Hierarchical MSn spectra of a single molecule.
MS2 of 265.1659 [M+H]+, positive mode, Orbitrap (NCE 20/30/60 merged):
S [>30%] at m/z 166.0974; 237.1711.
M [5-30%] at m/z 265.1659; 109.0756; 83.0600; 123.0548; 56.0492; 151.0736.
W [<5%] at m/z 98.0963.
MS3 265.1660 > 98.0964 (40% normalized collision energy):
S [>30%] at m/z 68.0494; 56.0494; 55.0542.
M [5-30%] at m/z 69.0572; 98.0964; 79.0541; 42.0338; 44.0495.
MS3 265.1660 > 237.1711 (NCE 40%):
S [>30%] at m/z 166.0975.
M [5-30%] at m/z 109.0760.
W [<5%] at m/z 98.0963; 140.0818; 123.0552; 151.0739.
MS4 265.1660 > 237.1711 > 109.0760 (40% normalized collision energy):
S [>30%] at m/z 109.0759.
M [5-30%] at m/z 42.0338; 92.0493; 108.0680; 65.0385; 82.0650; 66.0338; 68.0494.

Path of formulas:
C13H21N4O2+ -(C7H9N3O2)-> C6H12N+
C13H21N4O2+ -(CO)-> C12H21N4O+ -(C6H12N2O)-> C6H9N2+
1. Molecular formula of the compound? C13H20N4O2
2. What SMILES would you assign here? CCCC1C(=O)NCCN1c1nc(C)cc(OC)n1
